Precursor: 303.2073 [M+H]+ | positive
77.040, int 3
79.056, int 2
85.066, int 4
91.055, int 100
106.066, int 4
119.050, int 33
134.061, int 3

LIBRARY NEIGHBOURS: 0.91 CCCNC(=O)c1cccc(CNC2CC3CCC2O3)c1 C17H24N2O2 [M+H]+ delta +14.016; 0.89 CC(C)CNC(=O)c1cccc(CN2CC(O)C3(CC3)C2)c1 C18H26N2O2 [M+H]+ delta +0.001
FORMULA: C18H26N2O2
FRAGMENTS: 119.050 C8H7O+; 106.066 C7H8N+; 91.055 C7H7+; 85.066 C5H9O+; 77.040 C6H5+
DIAGNOSTIC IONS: 91.055 = benzyl/tropylium; 77.040 = phenyl
SMILES: O=C(NCC1CCCCO1)c1cccc(CN2CCCC2)c1
INSTRUMENT: Bruker timsTOF Pro 2
COLLISION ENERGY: 60 eV
CCS: 188.8
